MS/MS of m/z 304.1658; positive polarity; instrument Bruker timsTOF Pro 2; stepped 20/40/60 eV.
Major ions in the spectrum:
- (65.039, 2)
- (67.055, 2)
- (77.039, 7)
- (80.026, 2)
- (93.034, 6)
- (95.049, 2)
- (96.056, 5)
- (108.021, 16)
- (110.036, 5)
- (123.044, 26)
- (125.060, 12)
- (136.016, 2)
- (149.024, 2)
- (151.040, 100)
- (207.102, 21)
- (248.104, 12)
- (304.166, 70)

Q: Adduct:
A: [M+H]+
Q: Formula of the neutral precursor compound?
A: C16H21N3O3
Q: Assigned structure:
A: COc1cc(C(=O)Nc2cnn(C)c2)ccc1OCC(C)C
